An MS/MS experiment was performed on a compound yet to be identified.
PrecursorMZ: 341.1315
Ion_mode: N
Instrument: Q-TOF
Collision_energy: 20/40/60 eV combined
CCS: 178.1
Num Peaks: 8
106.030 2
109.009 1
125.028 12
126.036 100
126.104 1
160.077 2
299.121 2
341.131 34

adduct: [M-H]-
formula: C19H19FN2O3
smiles: CC(=O)N1CC(CCC(=O)Nc2cc(F)ccc2O)c2ccccc21
name: 3-(1-acetyl-2,3-dihydro-1H-indol-3-yl)-N-(5-fluoro-2-hydroxyphenyl)propanamide
